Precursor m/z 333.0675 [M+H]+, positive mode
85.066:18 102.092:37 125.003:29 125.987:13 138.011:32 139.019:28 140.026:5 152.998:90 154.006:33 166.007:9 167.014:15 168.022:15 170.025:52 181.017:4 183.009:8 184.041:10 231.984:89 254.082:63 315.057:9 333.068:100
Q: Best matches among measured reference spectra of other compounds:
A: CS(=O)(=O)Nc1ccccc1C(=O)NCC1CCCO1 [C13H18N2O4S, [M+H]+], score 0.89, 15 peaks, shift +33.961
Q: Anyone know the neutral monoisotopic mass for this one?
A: 332.0598
Q: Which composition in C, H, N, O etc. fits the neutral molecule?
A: C13H17ClN2O4S
Q: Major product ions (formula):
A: 315.057 C13H16ClN2O3S+, 231.984 C8H7ClNO3S+, 168.022 C8H7ClNO+, 166.007 C8H5ClNO+, 154.006 C7H5ClNO+, 138.011 C7H5ClN+, 102.092 C5H12NO+, 85.066 C5H9O+
Q: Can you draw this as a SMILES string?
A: CS(=O)(=O)Nc1ccc(Cl)cc1C(=O)NCC1CCCO1
Q: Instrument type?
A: Bruker timsTOF Pro 2
Q: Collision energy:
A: 20/40/60 eV combined
Q: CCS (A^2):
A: 171.1
